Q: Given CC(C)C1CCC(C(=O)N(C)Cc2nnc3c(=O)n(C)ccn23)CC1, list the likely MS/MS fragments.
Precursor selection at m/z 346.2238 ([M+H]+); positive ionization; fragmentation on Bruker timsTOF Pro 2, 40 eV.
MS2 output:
+++ (over 30%): 83.0856, 125.1330, 126.0673, 151.0621, 346.2251. ++ (5 to 30%): 69.0702, 194.1046, 303.1824. + (up to 5%): 96.0563, 124.0506.
CCS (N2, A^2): 192.8
